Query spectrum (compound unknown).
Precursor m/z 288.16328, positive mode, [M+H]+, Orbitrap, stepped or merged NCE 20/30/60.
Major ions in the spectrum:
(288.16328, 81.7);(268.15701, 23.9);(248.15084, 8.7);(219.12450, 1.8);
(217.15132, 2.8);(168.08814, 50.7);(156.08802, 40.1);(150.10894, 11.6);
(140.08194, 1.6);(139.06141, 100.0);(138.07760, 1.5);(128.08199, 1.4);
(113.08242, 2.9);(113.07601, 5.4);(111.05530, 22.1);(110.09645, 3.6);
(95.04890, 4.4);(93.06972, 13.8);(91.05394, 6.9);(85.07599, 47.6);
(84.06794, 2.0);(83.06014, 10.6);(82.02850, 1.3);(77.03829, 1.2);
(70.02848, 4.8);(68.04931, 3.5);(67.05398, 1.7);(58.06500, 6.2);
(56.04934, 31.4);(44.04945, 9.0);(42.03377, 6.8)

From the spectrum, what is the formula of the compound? C12H19F2N5O. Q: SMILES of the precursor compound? Cc1c(NC(=O)NCC2CCCCC2(F)F)nnn1C.
